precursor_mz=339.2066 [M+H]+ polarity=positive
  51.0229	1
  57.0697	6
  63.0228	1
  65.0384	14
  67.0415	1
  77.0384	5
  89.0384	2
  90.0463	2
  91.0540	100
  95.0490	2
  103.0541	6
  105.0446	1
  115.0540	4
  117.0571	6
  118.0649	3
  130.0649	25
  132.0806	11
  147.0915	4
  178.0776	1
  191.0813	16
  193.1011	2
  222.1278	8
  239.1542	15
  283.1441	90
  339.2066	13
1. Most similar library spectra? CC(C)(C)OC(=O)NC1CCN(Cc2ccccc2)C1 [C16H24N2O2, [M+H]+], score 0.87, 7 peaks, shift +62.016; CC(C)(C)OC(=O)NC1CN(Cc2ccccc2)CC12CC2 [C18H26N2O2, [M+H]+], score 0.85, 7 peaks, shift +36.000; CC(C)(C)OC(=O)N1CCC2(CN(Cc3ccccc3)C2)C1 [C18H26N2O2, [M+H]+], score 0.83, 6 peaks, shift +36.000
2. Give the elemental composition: C21H26N2O2
3. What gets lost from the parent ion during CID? C4H8 (butene) to 283.1441; C5H8O2 (a Boc group, as isobutene + CO2) to 239.1542
4. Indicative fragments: 91.0540 = benzyl/tropylium; 77.0384 = phenyl; 57.0697 = butyl cation
5. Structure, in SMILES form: CC(C)(C)OC(=O)NCc1cccc2c1CN(Cc1ccccc1)C2
6. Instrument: Orbitrap ID-X, MSn scans merged into one pseudo-MS2
7. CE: merged NCE 20/30/40/60
